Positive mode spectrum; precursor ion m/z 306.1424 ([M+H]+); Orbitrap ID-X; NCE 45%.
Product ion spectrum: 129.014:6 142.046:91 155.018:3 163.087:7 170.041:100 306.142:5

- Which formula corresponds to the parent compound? C16H17F2N3O
- Which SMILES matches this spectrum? CN(C(=O)c1c2c(nn1C)CCCC2)c1cc(F)ccc1F
